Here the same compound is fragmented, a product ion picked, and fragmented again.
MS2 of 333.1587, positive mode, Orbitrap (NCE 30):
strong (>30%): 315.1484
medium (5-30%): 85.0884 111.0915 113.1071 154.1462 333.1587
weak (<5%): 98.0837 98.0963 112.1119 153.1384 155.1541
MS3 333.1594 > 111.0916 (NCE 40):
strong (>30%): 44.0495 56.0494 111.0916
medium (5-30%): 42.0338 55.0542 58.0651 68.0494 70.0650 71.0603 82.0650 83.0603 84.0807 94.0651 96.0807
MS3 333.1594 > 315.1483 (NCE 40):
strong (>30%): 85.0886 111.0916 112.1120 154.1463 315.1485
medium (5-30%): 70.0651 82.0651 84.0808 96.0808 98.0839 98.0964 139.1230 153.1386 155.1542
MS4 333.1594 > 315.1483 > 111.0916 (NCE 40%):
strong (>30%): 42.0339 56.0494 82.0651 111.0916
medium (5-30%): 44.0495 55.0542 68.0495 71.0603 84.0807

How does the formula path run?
C13H25N4O4S+ -(C7H14N2O4S)-> C6H11N2+
C13H25N4O4S+ -(H2O)-> C13H23N4O3S+ -(C7H12N2O3S)-> C6H11N2+
Which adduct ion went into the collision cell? [M+H]+. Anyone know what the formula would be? C13H24N4O4S. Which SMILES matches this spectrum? Cc1onc(N)c1S(=O)(=O)N1CCN(CC(C)(C)O)C(C)C1.
